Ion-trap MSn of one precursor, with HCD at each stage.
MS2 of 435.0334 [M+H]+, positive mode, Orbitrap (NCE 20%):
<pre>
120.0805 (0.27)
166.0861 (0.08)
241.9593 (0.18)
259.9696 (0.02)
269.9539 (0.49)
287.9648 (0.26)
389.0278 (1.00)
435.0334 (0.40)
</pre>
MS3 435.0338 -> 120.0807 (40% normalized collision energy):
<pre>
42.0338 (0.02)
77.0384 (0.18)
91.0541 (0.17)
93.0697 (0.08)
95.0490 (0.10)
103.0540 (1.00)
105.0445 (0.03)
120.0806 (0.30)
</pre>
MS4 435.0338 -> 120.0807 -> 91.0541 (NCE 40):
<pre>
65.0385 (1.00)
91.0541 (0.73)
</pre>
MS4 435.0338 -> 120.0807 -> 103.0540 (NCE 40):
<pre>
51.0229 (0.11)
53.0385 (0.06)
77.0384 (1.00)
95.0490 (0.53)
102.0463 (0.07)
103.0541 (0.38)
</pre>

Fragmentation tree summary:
C20H17Cl2N2O3S+ -(C12H7Cl2NO3S)-> C8H10N+ -(CH3N)-> C7H7+
C20H17Cl2N2O3S+ -(C12H7Cl2NO3S)-> C8H10N+ -(H3N)-> C8H7+
1. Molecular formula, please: C20H16Cl2N2O3S
2. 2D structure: O=C(Cc1csc(-c2c(Cl)cccc2Cl)n1)NC(Cc1ccccc1)C(=O)O
